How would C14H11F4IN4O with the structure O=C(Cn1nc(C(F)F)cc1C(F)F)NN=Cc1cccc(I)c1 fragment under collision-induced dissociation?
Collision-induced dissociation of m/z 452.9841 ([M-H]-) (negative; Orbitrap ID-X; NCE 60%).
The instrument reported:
| m/z | rel. int. | ion |
|---|---|---|
| 41.9979 | 30 | CNO- |
| 50.0030 | 53 |  |
| 126.9039 | 173 | I- |
| 137.0144 | 35 |  |
| 141.0261 | 29 | C6H3F2N2- |
| 147.0163 | 999 | C5H2F3N2- |
| 161.0320 | 28 | C6H4F3N2- |
| 164.0251 | 72 |  |
| 167.0224 | 380 | C5H3F4N2- |
| 184.0310 | 21 |  |
| 187.0110 | 94 |  |
